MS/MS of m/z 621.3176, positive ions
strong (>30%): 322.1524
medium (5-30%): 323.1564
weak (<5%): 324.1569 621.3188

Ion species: [2M+Na]+. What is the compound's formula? C17H21N3O2. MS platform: Bruker timsTOF Pro 2. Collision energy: stepped 20/40/60 eV. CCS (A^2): 258.5.
